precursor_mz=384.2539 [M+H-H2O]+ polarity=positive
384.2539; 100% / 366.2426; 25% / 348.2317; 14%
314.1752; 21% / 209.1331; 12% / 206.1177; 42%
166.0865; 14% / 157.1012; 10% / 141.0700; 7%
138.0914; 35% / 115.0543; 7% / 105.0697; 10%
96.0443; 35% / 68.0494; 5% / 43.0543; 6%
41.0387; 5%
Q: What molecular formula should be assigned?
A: C24H35NO4
Q: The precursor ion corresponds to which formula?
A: C24H34NO3+
Q: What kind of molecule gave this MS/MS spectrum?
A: Aspochalasins
Q: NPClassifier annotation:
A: Alkaloids > Pseudoalkaloids
Q: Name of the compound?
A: Aspochalasin D
Q: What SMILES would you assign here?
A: CC1=CC2C=C(C)C(C)C3C(CC(C)C)NC(=O)C23C(=O)C=CC(O)C(O)CC1
Q: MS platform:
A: Orbitrap ID-X, MSn scans merged into one pseudo-MS2
Q: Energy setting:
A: merged NCE 20/30/40/60
